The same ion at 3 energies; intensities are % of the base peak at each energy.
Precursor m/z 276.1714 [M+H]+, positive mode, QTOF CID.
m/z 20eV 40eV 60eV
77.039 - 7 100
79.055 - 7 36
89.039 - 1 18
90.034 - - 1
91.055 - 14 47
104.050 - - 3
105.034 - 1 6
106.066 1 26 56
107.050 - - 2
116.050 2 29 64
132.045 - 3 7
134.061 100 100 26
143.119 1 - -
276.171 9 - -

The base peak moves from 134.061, C8H8NO+, at the lowest energy to 77.039, C6H5+, at the highest.
FRAGMENTS	134.061 C8H8NO+; 116.050 C8H6N+; 106.066 C7H8N+; 91.055 C7H7+; 89.039 C7H5+; 79.055 C6H7+; 77.039 C6H5+
FORMULA	C15H21N3O2
SMILES	CCC(=O)N1CCC(NC(=O)c2ccccc2NC)C1
